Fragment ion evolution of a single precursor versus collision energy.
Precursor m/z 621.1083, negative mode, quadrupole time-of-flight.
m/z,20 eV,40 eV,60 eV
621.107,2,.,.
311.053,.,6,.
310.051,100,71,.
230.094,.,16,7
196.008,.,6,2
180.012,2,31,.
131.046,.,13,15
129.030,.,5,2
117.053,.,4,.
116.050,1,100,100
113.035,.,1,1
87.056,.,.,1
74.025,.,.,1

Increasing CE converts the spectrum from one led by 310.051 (C12H12N3O5S-) to one led by 116.050 (C8H6N-).
1. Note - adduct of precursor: [2M-H]-
2. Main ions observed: 310.051 C12H12N3O5S-, 180.012 C8H6NO2S-, 131.046 C4H7N2O3-, 116.050 C8H6N-
3. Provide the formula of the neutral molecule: C12H13N3O5S
4. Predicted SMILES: N#Cc1ccc(CS(=O)(=O)NCC(=O)NCC(=O)O)cc1
